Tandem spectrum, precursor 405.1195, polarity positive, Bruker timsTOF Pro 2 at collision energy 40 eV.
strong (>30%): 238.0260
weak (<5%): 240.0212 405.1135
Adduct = [M+Na]+
Formula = C14H21F3N4O3S
Smiles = CC1(C)C(C(F)(F)F)CCN1C(=O)Nc1ccn(CCS(C)(=O)=O)n1
